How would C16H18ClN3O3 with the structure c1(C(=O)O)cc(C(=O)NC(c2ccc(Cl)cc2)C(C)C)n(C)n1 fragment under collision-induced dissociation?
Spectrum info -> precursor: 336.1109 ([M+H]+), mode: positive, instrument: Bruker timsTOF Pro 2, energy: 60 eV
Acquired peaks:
big peaks: 109.0403 [C5H5N2O+]; 125.0158 [C7H6Cl+] | mid-size peaks: 139.0314; 152.0459 [C6H6N3O2+] | small peaks: 89.0389 [C7H5+]; 99.0002; 103.0548; 132.0448 [C8H6NO+]
